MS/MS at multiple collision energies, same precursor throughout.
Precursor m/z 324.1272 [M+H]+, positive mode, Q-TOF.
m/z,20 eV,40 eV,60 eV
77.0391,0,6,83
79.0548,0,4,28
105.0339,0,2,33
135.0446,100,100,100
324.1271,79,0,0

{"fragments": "135.0446 C8H7O2+, 105.0339 C7H5O+, 79.0548 C6H7+, 77.0391 C6H5+", "formula": "C16H21NO4S", "smiles": "O=S1(=O)CCC2(CCCN(Cc3cccc4c3OCO4)C2)C1"}
